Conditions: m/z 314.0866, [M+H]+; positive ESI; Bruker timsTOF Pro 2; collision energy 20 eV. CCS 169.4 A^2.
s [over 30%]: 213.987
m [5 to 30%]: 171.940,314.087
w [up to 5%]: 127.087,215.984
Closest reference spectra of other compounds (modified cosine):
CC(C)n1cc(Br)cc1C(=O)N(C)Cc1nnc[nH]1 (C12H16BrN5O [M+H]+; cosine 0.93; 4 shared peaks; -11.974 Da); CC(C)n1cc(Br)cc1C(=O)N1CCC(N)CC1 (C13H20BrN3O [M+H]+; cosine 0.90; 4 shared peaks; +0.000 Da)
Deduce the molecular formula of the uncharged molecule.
C13H20BrN3O
MS2 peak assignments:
213.987 C8H9BrNO+; 171.940 C5H3BrNO+
Top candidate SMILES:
CC1CNCCN1C(=O)c1cc(Br)cn1C(C)C
What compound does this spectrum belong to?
1-[4-bromo-1-(propan-2-yl)-1H-pyrrole-2-carbonyl]-2-methylpiperazine
